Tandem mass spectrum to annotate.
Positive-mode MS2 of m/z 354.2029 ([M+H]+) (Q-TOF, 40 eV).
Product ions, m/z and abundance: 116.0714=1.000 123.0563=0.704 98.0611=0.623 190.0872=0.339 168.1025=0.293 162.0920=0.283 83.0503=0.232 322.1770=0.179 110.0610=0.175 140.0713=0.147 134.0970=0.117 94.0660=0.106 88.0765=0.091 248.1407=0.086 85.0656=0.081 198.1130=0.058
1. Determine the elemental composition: C17H27N3O5
2. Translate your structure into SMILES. CCOC(=O)CN1CCC(OC)(c2nc(C3CCOCC3)no2)CC1
